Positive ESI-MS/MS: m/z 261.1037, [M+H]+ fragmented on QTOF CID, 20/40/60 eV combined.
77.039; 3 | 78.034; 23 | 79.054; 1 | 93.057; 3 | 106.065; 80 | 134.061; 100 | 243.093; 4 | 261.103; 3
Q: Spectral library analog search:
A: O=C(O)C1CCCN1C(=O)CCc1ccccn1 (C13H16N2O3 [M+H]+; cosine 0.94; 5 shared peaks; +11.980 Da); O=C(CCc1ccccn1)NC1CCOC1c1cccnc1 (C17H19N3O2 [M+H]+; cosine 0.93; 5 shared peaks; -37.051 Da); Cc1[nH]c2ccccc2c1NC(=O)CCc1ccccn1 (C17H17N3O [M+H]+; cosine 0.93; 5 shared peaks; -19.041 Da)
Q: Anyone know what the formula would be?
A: C14H13FN2O2
Q: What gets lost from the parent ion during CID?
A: H2O (water) to 243.093
Q: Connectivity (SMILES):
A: O=C(CCc1ccccn1)Nc1cc(F)ccc1O
Q: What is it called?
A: N-(5-fluoro-2-hydroxyphenyl)-3-(pyridin-2-yl)propanamide
